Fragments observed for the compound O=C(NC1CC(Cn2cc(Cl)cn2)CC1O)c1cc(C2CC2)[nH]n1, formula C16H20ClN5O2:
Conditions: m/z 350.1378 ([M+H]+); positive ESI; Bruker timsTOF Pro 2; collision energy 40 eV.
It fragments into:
|#|ProductMz|height [%]|
|---|---|---|
|1|77.0395|17|
|2|79.0551|28|
|3|96.0813|22|
|4|103.0063|13|
|5|134.0721|4|
|6|135.0559|100|
|7|181.0531|5|
|8|199.0635|2|
Collision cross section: 186.4
